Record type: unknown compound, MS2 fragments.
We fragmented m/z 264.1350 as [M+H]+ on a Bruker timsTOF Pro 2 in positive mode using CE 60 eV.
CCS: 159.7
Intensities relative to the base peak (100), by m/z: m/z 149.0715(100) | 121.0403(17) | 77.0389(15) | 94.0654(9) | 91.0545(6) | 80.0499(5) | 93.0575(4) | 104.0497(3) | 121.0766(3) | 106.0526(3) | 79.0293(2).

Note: [M+H]+ assumed; M = 264.1350 - 1.0073 = 263.1277 Da.
Elemental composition C13H17N3O3 (+2.8 ppm, RDBE 7), picked from 11 formulas within 10 ppm.
Identify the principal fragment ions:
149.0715 C8H9N2O+, loss of C5H9NO2
121.0766 C7H9N2+, loss of C6H9NO3
121.0403 C6H5N2O+, loss of C7H13NO2
104.0497 C7H6N+, loss of C6H12N2O3
93.0575 C6H7N+, loss of C7H11N2O3
80.0499 C5H6N+, loss of C8H12N2O3
Annotation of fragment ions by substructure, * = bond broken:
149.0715 *C(=O)c1n[nH]c2c1CCCC2
121.0766 *c1n[nH]c2c1CCCC2
So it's O=C(O)C1CCN(C(=O)c2n[nH]c3c2CCCC3)C1, which fits C13H17N3O3.
Why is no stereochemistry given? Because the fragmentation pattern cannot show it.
